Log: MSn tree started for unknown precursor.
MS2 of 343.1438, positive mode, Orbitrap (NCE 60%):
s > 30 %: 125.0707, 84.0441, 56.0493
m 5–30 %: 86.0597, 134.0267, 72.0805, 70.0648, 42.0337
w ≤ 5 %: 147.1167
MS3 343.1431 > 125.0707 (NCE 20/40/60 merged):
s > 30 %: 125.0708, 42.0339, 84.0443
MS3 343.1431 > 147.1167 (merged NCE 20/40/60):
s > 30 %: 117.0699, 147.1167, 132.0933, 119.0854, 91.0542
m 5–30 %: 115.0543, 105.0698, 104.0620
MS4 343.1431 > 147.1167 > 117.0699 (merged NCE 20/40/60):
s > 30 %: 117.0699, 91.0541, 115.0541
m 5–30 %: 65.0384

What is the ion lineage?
C14H23N4O4S+ -(C8H14N2O3S)-> C6H9N2O+
Q: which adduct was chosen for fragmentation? [M+H]+. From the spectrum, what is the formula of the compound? C14H22N4O4S. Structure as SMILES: C1CC(Oc2cc(C)nc(C)n2)CN1S(=O)(=O)N1CCOCC1.
